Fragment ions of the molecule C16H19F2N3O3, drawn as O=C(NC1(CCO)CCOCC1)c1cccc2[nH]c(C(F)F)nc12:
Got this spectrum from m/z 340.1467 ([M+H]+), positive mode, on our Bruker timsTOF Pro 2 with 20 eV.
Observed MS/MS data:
mz,intensity
195.037,355
212.064,999
213.048,52
322.136,35
340.147,57
CCS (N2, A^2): 174.5
